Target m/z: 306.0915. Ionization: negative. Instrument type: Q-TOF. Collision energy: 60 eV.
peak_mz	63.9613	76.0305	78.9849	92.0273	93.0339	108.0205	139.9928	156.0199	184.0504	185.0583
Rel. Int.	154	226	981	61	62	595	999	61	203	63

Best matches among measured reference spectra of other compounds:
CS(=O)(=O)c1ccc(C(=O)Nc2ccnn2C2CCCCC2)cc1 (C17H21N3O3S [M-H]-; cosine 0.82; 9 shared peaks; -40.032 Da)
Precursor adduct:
[M-H]-
Q: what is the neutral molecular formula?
C14H17N3O3S
Peak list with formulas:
108.0205 C4H2N3O-, 78.9849 CH3O2S-, 76.0305 C6H4-
Known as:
4-methanesulfonyl-N-[1-(propan-2-yl)-1H-pyrazol-3-yl]benzamide
2D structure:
CC(C)n1ccc(NC(=O)c2ccc(S(C)(=O)=O)cc2)n1
